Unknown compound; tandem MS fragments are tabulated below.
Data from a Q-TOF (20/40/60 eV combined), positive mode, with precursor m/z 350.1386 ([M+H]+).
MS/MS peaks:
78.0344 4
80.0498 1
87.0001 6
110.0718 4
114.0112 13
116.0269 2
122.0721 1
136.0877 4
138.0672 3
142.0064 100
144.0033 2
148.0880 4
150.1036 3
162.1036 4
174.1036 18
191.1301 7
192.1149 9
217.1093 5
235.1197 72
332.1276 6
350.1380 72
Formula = C16H20ClN5O2
Smiles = Cn1cc(Cl)cc1C(=O)NCC1CCC(c2nc(C3CC3)n[nH]2)O1
